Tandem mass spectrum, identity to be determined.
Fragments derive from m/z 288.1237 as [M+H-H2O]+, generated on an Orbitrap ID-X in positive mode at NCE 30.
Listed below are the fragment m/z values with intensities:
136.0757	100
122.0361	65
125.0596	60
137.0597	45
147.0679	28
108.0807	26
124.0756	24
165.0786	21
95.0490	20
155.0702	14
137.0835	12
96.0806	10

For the [M+H-H2O]+ case the neutral comes to 288.1237 + 17.0033 = 305.1270 Da.
My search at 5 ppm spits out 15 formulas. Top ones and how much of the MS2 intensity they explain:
C9H19N7O3S -0.1 ppm, 97%
C13H20FNO6 -1.6 ppm, 100%
C16H19NO5 +2.2 ppm, 100%
Equal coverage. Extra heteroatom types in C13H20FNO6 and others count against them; C16H19NO5 stands (+2.2 ppm, RDBE 8).
Interpretation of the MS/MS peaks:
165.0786 C9H11NO2+, loss of C7H7O2
147.0679 C9H9NO+, loss of C7H9O3
137.0597 C8H9O2+, loss of C8H9NO2
136.0757 C8H10NO+, loss of C8H8O3
125.0596 C7H9O2+, loss of C9H9NO2
124.0756 C7H10NO+, loss of C9H8O3
122.0361 C7H6O2+, loss of C9H12NO2
108.0807 C7H10N+, loss of C9H8O4
95.0490 C6H7O+, loss of C10H11NO3
Here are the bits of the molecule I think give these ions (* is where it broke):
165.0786 *CC(=O)NCC(*)(C)c1ccco1
137.0597 *COc1ccccc1OC
125.0596 *CC(C)(O)c1ccco1
124.0756 *NCC(*)(C)c1ccco1
The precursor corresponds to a C16H19NO5 species with structure COc1ccccc1OCC(=O)NCC(C)(O)c1ccco1.
